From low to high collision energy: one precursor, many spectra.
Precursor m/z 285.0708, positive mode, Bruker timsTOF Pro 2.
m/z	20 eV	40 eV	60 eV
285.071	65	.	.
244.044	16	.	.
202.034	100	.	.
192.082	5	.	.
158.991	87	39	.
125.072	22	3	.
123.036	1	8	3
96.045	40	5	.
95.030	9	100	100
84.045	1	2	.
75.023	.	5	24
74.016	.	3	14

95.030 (C6H4F+) becomes the base peak at high energy, while 202.034 (C8H9FNO2S+) holds that role at low energy.
{"adduct": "[M+H]+", "fragments": "202.034 C8H9FNO2S+, 158.991 C6H4FO2S+, 96.045 C5H6NO+, 95.030 C6H4F+, 75.023 C6H3+", "formula": "C12H13FN2O3S", "smiles": "Cc1cc(CN(C)S(=O)(=O)c2ccc(F)cc2)on1", "name": "4-fluoro-N-methyl-N-[(3-methyl-1,2-oxazol-5-yl)methyl]benzene-1-sulfonamide"}
